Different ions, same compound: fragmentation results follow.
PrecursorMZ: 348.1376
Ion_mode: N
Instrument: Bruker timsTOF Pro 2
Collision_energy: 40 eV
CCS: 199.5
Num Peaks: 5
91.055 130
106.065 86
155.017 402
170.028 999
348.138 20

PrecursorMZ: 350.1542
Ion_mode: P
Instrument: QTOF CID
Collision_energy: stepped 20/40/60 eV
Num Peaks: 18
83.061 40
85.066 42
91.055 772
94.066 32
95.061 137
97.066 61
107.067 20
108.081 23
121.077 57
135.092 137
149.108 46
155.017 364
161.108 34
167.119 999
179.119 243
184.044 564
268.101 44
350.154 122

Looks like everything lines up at 349.1449 from 348.1376 as [M-H]-, 349.1469 from 350.1542 as [M+H]+ neutral.
1. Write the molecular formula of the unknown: C17H23N3O3S
2. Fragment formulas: from the [M-H]- precursor, 170.028 C7H8NO2S-, 155.017 C7H7O2S-, 106.065 C7H8N-, 91.055 C7H7-
3. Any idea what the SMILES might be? Cc1ccccc1S(=O)(=O)NCC1CCCOC1c1cnn(C)c1
